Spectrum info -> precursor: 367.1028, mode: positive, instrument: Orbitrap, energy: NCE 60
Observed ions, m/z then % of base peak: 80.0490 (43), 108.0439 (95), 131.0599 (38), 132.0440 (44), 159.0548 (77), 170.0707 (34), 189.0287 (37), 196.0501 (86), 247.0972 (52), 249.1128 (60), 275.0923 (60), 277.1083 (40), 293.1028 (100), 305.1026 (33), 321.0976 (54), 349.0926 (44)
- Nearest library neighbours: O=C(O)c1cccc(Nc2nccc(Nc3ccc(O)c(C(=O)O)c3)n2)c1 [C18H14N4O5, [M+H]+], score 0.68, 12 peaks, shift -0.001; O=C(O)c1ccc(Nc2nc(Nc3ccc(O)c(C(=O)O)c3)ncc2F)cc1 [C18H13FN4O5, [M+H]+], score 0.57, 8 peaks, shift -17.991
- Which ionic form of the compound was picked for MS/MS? [M+H]+
- Which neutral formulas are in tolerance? C14H18F3N2O4P (-0.3 ppm), C14H19FO10 (-1.9 ppm), C18H14N4O5 (-2.4 ppm); 71 CHNOPSFCl formulas within 5 ppm
- Which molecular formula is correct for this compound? C18H14N4O5
- Losses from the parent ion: H2O (water) to 349.0926, CH2O2 (formic acid (or H2O + CO)) to 321.0976
- Structure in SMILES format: O=C(O)c1ccc(Nc2nccc(Nc3ccc(O)c(C(=O)O)c3)n2)cc1
